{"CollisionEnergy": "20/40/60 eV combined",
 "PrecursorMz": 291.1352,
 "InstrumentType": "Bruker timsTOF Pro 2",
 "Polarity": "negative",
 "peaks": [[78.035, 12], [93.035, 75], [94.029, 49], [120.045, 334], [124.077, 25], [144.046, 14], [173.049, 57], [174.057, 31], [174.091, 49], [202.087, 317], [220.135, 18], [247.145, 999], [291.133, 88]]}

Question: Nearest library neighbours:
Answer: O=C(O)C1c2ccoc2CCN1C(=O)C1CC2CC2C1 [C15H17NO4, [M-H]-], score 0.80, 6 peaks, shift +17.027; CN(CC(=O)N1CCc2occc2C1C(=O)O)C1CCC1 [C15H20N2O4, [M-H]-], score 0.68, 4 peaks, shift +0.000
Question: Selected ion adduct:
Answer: [M-H]-
Question: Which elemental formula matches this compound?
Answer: C15H20N2O4
Question: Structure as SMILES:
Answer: CN(C)CC1(C(=O)N2CCc3occc3C2C(=O)O)CC1
